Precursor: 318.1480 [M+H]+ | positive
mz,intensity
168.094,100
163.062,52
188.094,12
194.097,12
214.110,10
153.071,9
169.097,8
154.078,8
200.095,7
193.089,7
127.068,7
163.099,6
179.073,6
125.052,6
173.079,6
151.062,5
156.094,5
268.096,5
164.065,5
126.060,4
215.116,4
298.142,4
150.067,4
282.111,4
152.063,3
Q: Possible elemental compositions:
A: C14H16FN7O (+2.2 ppm), C10H25Cl2N5O2 (+6.9 ppm), C10H22ClF2N5O2 (-7.2 ppm); 44 CHNOPSFCl formulas within 10 ppm
Q: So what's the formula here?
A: C14H16FN7O
Q: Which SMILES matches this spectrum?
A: CCc1ncnc(N(C)Cc2nnc3c(=O)n(C)ccn23)c1F
Q: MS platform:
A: Bruker timsTOF Pro 2
Q: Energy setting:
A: 40 eV
Q: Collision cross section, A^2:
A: 174.4
